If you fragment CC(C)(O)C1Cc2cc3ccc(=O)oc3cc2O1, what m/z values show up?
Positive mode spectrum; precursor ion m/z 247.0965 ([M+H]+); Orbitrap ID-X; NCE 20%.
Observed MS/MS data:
**small peaks** 168.9908	175.0388 [C10H7O3+]
**mid-size peaks** 229.0858 [C14H13O3+]
**big peaks** 247.0963 [C14H15O4+]	187.0014
